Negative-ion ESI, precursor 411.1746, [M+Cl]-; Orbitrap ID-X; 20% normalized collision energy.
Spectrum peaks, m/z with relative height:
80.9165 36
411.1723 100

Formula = C22H29FO4
